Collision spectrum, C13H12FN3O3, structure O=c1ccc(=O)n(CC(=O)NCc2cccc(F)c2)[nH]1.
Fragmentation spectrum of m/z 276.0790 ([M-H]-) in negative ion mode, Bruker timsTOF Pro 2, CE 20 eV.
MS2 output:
95.0303[0.110] C6H4F-
96.0095[0.167] C4H2NO2-
97.0292[0.080]
98.0246[0.041]
110.0126[1.000] C4H2N2O2-
124.0566[0.046] C7H7FN-
125.0337[0.023] C5H5N2O2-
178.0674[0.038]
179.0628[0.355]
218.0730[0.180]
276.0789[0.395] C13H11FN3O3-
